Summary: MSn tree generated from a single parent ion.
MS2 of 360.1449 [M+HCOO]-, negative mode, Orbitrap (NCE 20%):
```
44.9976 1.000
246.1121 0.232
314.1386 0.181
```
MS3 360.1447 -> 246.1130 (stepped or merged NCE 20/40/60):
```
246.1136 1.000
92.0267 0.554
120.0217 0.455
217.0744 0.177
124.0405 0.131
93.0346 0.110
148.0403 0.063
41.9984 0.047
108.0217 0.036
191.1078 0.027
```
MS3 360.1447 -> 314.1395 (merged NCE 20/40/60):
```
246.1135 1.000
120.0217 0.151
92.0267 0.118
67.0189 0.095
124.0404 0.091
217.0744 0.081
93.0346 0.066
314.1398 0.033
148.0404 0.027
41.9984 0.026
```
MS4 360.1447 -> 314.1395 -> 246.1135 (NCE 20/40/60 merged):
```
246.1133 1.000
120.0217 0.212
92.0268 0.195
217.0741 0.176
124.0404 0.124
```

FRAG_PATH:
C19H22NO6- -(C5H6O3)-> C14H16NO3-
C19H22NO6- -(CH2O2)-> C18H20NO4- -(C4H4O)-> C14H16NO3-
{"formula": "C18H21NO4", "smiles": "CCOc1ccc(C(=O)NCC(O)(c2ccco2)C2CC2)cc1"}
